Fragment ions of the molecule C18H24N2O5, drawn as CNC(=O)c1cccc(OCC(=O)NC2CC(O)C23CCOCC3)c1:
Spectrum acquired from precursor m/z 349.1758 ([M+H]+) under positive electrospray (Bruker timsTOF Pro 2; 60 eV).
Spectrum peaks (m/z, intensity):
77.040 999
79.055 523
91.055 357
121.029 308
106.066 247
105.034 243
107.050 184
93.071 171
136.077 161
95.050 144
93.034 137
105.071 134
103.055 112
152.071 102
94.067 94
108.081 87
133.029 79
67.055 63
122.097 63
95.086 62
CCS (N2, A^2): 175.6
